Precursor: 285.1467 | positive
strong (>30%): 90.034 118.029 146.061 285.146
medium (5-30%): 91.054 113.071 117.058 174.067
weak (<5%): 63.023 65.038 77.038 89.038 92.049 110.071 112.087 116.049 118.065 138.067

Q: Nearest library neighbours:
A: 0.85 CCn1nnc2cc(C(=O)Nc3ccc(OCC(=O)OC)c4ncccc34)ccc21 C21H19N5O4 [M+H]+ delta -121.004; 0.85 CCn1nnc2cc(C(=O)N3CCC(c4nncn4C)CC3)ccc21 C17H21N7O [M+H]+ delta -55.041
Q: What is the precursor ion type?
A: [M+H]+
Q: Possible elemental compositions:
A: C13H20F4O2 (-1.8 ppm), C11H25O6P (+1.9 ppm), C14H16N6O (+3.0 ppm), C9H22FN4O3P (-6.8 ppm), C12H26Cl2N2O (-9.8 ppm); 27 CHNOPSFCl formulas within 10 ppm
Q: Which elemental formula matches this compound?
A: C14H16N6O
Q: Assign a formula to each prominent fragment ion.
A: 174.067 C9H8N3O+, 138.067 C6H8N3O+
Q: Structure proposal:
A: CCn1nnc2cc(C(=O)Nc3cc(C)nn3C)ccc21
Q: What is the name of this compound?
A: N-(1,3-dimethyl-1H-pyrazol-5-yl)-1-ethyl-1H-1,2,3-benzotriazole-5-carboxamide
Q: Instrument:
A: Bruker timsTOF Pro 2
Q: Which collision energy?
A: 20/40/60 eV combined
Q: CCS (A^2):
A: 174.2
